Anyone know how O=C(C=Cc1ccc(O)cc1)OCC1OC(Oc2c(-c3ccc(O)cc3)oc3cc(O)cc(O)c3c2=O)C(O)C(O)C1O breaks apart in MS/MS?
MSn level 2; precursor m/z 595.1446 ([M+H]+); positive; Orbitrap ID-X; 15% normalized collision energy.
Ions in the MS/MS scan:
|n|m/z|Relative|
|:-:|:-:|:-:|
|1|147.044|100|
|2|287.055|21|
|3|309.097|19|
|4|165.055|11|
|5|291.087|8|
